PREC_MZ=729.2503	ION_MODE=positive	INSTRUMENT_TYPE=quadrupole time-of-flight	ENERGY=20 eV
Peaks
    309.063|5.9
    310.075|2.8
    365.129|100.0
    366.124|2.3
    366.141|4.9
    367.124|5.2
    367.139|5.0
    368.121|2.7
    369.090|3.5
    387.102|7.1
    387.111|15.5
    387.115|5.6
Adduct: [2M+H]+
Neutral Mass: 364.1205
Formula: C16H20N4O4S
Precursor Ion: C32H41N8O8S2+
